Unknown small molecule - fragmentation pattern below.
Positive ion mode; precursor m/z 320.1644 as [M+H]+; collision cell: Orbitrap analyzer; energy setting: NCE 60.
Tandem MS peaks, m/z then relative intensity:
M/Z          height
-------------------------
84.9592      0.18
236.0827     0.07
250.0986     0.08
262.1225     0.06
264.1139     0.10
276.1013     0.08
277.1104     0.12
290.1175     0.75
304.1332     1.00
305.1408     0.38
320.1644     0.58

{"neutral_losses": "CH3 (a methyl radical) to 305.1408", "formula": "C21H21NO2", "smiles": "Cc1nc2c(o1)c1c3c(ccc1c1occ(C)c21)C(C)(C)CCC3", "name": "Neosalvianen"}
